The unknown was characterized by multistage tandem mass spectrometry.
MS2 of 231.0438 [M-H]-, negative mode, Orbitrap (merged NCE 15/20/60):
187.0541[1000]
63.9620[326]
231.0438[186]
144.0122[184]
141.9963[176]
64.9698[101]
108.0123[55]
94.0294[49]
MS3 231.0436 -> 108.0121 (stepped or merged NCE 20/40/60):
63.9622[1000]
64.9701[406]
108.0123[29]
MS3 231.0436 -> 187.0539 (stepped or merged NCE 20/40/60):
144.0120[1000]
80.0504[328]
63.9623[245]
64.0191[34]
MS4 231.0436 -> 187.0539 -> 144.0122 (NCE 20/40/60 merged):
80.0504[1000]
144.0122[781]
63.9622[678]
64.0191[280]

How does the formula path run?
C8H11N2O4S- -(C6H5NO2)-> C2H6NO2S-
C8H11N2O4S- -(CO2)-> C7H11N2O2S- -(C2H5N)-> C5H6NO2S-
1. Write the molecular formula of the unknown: C8H12N2O4S
2. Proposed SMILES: CN(C)S(=O)(=O)c1cc(C(=O)O)n(C)c1
3. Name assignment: 4-(dimethylsulfamoyl)-1-methyl-1H-pyrrole-2-carboxylic acid
